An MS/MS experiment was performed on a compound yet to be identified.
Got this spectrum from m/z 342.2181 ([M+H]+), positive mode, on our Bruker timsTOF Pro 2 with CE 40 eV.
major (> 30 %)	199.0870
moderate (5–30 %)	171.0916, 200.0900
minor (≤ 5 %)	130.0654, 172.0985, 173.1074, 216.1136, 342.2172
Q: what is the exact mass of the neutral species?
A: 341.2103
Q: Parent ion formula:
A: C20H28N3O2+
Q: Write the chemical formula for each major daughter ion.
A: 199.0870 C12H11N2O+; 171.0916 C11H11N2+
Q: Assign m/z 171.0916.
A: C11H11N2+
Q: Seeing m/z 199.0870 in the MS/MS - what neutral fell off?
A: C8H17NO
Q: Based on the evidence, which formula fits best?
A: C20H27N3O2
Q: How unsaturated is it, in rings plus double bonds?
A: 9
Q: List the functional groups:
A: amide; benzene ring; pyrazole
Q: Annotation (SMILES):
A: Cc1cc(C)n(-c2ccc(C(=O)NCC3CC(C)OC(C)C3)cc2)n1
